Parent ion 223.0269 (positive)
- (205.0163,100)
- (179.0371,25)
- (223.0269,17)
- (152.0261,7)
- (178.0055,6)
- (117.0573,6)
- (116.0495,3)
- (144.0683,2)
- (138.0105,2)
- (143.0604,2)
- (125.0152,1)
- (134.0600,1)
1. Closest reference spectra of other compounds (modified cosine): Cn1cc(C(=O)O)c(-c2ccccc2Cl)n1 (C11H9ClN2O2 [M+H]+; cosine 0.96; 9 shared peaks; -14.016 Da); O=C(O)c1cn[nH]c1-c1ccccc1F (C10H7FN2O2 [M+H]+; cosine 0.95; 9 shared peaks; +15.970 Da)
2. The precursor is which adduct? [M+H]+
3. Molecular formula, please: C10H7ClN2O2
4. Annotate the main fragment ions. 205.0163 C10H6ClN2O+, 179.0371 C9H8ClN2+
5. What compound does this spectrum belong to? 5-(2-chlorophenyl)-1H-pyrazole-4-carboxylic acid
6. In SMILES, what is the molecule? O=C(O)c1cn[nH]c1-c1ccccc1Cl
7. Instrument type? Orbitrap ID-X
8. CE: NCE 30
